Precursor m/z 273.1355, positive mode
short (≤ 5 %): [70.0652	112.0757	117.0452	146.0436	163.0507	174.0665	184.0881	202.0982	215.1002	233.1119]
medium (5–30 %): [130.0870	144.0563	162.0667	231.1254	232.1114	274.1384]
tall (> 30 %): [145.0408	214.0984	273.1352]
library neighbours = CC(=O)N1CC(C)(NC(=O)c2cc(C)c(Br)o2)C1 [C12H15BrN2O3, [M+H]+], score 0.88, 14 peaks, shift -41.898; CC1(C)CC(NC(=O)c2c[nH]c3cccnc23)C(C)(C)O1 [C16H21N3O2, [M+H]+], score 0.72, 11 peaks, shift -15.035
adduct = [M+H]+
formula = C14H16N4O2
rdbe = 9
groups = amide, pyrimidine
smiles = CC(=O)N1CC(C)(NC(=O)c2cc3cccn3cn2)C1
name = N-(1-acetyl-3-methylazetidin-3-yl)pyrrolo[1,2-c]pyrimidine-3-carboxamide
instrument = Bruker timsTOF Pro 2
collision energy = 20 eV
ccs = 161.2
